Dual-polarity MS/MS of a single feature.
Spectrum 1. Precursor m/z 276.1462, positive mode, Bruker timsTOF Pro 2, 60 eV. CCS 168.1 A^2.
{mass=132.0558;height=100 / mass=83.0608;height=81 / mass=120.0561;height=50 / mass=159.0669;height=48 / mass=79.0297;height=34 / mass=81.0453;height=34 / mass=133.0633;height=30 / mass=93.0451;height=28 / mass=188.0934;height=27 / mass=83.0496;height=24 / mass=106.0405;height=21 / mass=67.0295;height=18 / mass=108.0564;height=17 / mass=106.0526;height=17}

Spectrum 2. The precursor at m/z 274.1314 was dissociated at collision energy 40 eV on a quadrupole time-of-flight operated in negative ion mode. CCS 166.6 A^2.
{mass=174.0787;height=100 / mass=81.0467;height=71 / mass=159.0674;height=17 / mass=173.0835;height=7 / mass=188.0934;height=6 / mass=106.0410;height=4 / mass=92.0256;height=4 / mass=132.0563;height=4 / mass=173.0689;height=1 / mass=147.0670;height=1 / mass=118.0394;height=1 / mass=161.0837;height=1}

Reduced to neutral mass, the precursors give 275.1389 from 276.1462 as [M+H]+, 275.1387 from 274.1314 as [M-H]-.
Formula: C13H17N5O2
Fragments: from the [M-H]- precursor, 188.0934 C9H10N5-, 174.0787 C8H8N5-, 173.0835 C9H9N4-, 159.0674 C8H7N4-, 81.0467 C4H5N2-
Smiles: Cc1nccn1-c1cncc(NCC2(O)CCOC2)n1
